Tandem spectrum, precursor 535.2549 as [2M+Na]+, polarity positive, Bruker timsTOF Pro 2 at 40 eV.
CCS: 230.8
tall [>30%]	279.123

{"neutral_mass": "256.1324", "formula": "C14H16N4O"}
